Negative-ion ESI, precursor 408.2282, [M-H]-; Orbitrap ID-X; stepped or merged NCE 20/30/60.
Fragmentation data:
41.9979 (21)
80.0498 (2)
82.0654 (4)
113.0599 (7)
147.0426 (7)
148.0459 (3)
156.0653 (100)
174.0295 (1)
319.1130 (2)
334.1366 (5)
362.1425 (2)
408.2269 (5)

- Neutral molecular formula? C24H31N3O3
- Resolved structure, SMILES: CCC(C)C(NC(=O)N1CCN(C(c2ccccc2)c2ccccc2)CC1)C(=O)O
